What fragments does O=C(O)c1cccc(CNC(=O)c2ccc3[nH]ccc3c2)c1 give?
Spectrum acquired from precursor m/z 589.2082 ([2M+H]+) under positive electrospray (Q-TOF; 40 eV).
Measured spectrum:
- BIG PEAKS (over 30%): 277.0972 [C17H13N2O2+] 295.1083 [C17H15N2O3+]
- MID-SIZE PEAKS (5 to 30%): 118.0638 [C8H8N+] 234.0925 [C16H12NO+]
- SMALL PEAKS (up to 5%): 144.0429 [C9H6NO+]
Ion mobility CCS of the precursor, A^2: 227.9
